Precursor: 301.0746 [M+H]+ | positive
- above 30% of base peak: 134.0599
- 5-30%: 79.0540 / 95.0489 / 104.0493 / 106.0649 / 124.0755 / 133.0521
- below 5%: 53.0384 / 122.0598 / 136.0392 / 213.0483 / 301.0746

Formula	C16H13ClN2O2
Fragments	134.0599 C8H8NO+; 106.0649 C7H8N+; 104.0493 C7H6N+
Smiles	Cc1ccc2oc(C(=O)Nc3cccc(Cl)c3C)cc2n1
Instrument	Orbitrap ID-X
Collision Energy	60% (normalized)
